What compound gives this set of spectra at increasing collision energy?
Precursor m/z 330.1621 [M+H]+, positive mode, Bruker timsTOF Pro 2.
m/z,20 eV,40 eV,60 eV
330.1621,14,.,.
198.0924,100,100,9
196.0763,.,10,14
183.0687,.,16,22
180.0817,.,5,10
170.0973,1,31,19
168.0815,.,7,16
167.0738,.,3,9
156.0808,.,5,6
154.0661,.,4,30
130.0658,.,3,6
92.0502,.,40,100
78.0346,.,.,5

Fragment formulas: 180.0817 C10H11FNO+; 168.0815 C9H11FNO+
Elemental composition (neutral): C18H20FN3O2
Structure, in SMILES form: NC(=O)C1CC(F)CN1Cc1ccccc1OCc1ccccn1
